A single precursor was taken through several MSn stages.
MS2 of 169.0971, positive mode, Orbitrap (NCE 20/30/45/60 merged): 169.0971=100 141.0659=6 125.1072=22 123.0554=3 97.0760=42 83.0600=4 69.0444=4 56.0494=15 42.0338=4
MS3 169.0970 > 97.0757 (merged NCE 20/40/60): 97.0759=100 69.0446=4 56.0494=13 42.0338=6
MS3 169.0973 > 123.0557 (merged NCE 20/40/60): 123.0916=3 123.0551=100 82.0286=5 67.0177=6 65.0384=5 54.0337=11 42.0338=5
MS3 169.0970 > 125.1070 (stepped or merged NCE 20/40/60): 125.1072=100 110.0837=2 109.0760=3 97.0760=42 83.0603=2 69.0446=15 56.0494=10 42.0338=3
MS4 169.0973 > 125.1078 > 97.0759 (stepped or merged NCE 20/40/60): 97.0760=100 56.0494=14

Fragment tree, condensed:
C8H13N2O2+ -(C3H4O2)-> C5H9N2+
C8H13N2O2+ -(C2H6O)-> C6H7N2O+
C8H13N2O2+ -(CO2)-> C7H13N2+ -(C2H4)-> C5H9N2+
Adduct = [M+H]+
Formula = C8H12N2O2
Smiles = CCn1nc(C)c(C(=O)O)c1C
